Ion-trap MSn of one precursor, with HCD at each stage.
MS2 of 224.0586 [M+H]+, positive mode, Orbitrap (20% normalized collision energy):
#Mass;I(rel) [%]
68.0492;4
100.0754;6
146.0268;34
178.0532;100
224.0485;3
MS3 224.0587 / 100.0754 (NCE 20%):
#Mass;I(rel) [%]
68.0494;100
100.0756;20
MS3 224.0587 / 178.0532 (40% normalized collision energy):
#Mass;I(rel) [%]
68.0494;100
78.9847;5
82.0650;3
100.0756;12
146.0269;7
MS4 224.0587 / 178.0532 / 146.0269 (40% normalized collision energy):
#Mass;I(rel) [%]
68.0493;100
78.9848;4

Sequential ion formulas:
C7H14NO5S+, minus C2H4O4S gives C5H10NO+
C7H14NO5S+, minus CH2O2 gives C6H12NO3S+, minus CH4O gives C5H8NO2S+
Empirical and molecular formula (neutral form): C7H13NO5S
Structure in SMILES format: N1(S(C)(=O)=O)CC(OC)CC1C(=O)O
Substance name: rac-(2r,4s)-1-methanesulfonyl-4-methoxypyrrolidine-2-carboxylic acid
